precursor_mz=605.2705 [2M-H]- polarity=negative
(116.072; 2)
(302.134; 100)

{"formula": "C13H19F2N3O3", "smiles": "Cc1nn(C(F)F)c(C)c1CC(=O)NC(C(=O)O)C(C)C", "instrument": "Bruker timsTOF Pro 2", "collision_energy": "20 eV", "ccs": "238.4"}
